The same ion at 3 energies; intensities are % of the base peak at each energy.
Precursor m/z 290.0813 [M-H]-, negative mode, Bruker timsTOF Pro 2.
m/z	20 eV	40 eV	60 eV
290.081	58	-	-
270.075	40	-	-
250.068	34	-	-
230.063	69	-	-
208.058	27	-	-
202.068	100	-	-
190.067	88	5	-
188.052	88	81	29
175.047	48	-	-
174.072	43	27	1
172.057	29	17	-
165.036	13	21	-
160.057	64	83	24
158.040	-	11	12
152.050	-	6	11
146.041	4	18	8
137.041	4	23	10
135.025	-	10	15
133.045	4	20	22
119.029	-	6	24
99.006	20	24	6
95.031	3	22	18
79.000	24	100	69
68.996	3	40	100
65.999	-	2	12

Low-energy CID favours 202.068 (C12H9FNO-), whereas high-energy CID favours 68.996 (CF3-).
What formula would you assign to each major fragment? 270.075 C13H11F3NO2-; 250.068 C13H10F2NO2-; 230.063 C13H9FNO2-; 202.068 C12H9FNO-; 190.067 C11H9FNO-; 188.052 C11H7FNO-; 174.072 C11H9FN-; 172.057 C11H7FN-. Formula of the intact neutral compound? C13H13F4NO2. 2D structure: C(OCC(F)(F)F)C(=O)NC1CC1c1ccc(F)cc1. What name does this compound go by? N-[(1R,2S)-2-(4-fluorophenyl)cyclopropyl]-2-(2,2,2-trifluoroethoxy)acetamide.
